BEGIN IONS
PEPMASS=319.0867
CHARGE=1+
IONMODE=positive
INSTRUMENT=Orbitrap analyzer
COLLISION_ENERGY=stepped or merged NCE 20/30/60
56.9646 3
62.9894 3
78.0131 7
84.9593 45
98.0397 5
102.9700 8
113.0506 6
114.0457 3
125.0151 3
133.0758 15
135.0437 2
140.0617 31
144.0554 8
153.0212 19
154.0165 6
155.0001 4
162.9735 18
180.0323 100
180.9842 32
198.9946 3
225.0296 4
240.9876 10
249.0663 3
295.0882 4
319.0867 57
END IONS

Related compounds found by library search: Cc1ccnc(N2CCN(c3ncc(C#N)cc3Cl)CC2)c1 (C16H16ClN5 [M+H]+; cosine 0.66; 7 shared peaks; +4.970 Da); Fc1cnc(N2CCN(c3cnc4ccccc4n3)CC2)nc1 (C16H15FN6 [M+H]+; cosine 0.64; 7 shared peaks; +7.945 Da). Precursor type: [M+H]+. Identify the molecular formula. C14H12ClFN6. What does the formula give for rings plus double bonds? 11. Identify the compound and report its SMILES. N#Cc1cnc(N2CCN(c3ncc(F)cn3)CC2)c(Cl)c1.
